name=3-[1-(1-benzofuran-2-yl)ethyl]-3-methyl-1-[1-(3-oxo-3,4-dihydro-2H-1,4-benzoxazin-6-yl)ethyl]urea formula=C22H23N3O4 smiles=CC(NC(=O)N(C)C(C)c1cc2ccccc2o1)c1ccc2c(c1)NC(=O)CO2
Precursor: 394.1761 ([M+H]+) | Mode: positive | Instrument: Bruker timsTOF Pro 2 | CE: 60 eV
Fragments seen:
91.055;35 C7H7+
103.055;8 C8H7+
106.066;9 C7H8N+
115.055;45 C9H7+
117.071;62 C9H9+
119.050;27 C8H7O+
120.082;13 C8H10N+
121.064;2 C8H9O+
127.055;10 C10H7+
130.066;4 C9H8N+
131.050;6 C9H7O+
133.053;4 C8H7NO+
134.061;4 C8H8NO+
145.066;100 C10H9O+
148.077;35 C9H10NO+
176.072;46 C10H10NO2+
CCS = 193.2
